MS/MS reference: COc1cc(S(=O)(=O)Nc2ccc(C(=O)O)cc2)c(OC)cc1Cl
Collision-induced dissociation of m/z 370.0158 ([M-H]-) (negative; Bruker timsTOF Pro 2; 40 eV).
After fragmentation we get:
92.0515:12 136.0406:16 154.9901:14 196.0399:19 232.0173:84 276.0074:100 295.9796:18 311.0030:26
